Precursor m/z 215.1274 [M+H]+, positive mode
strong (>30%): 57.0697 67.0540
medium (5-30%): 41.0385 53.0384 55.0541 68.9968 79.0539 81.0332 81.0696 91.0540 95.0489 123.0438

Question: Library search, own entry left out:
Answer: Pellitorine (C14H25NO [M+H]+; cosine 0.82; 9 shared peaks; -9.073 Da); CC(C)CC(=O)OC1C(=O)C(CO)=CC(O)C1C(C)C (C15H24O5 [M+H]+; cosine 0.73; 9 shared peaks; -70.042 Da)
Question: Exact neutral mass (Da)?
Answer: 214.1205
Question: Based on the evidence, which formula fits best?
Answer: C11H18O4
Question: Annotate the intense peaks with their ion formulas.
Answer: 123.0438 C7H7O2+, 95.0489 C6H7O+, 81.0332 C5H5O+, 67.0540 C5H7+, 57.0697 C4H9+, 55.0541 C4H7+, 53.0384 C4H5+, 41.0385 C3H5+
Question: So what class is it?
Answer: Pyrans / Pyranones and derivatives
Question: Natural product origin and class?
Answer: Polyketides > Cyclic polyketides > 2-pyrone derivatives
Question: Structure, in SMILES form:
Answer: CCCCC(O)C1CC(OC)=CC(=O)O1
Question: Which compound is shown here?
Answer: Pestalotin
Question: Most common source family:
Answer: Amphisphaeriaceae
Question: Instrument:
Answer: Orbitrap ID-X
Question: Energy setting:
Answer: 60% (normalized)
